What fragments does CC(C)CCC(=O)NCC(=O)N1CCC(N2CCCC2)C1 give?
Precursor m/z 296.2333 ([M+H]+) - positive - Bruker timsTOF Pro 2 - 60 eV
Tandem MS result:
peak_list:
  124.1123: 0.23  # C8H14N+
  113.1076: 1.00  # C6H13N2+
  111.0924: 0.53  # C6H11N2+
  110.0968: 0.38  # C7H12N+
  96.0812: 0.41  # C6H10N+
  84.0812: 0.58  # C5H10N+
  81.0702: 0.28  # C6H9+
  70.0656: 0.70  # C4H8N+
CCS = 170.3
